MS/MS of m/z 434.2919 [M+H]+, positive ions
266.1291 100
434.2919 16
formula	C26H35N5O
fragments	266.1291 C16H16N3O+
smiles	O=C(C1CCCN(c2ccc(-c3ccccc3)nn2)C1)N1CCN(C2CCCCC2)CC1
name	3-[3-(4-CYCLOHEXYLPIPERAZINE-1-CARBONYL)PIPERIDIN-1-YL]-6-PHENYLPYRIDAZINE
instrument	Orbitrap ID-X
collision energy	NCE 30
